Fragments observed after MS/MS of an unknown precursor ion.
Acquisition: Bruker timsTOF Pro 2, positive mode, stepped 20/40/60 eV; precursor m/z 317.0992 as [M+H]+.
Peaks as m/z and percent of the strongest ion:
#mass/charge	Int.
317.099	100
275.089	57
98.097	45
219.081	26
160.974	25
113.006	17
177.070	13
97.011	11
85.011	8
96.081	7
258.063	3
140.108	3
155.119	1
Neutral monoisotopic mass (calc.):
316.0915
What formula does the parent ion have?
C13H21N2O3S2+
Losses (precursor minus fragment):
C2H2O (ketene) to 275.089
Elemental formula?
C13H20N2O3S2
Assigned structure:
CC(=O)N1CCC(CNS(=O)(=O)c2ccc(C)s2)CC1
